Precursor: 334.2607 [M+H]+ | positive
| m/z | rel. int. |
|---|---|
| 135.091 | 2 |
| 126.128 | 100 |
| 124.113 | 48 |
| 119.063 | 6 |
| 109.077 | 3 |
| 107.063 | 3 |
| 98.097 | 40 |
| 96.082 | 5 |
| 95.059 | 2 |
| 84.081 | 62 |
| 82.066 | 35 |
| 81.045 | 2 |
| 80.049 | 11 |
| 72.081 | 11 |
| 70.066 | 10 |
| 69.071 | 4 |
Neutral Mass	333.2529
Candidate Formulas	C18H31N5O (+1.7 ppm), C17H35NO5 (+5.7 ppm), C18H36FNOS (+9.8 ppm); 8 CHNOPSFCl formulas within 10 ppm
Formula	C18H31N5O
Diagnostic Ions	84.081 = tetrahydropyridinium (piperidine type)
Rdbe	6
Groups	lactam; secondary amine; tertiary amine; piperidine; pyrazole
Smiles	C1CC(NC2CCN(CCC)CC2)C(c2cnn(CC)c2)NC1=O
Instrument	Bruker timsTOF Pro 2
Collision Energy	60 eV
Ccs	181.4
